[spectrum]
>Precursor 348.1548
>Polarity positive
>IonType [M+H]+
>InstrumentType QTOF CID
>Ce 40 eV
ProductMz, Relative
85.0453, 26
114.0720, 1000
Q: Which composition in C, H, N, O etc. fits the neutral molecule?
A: C18H22FN3OS
Q: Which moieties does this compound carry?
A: amide; tertiary amine; nitrile; thiophene
Q: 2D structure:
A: N#Cc1c(NC(=O)CCN2CCC=C(F)C2)sc2c1CCCCC2
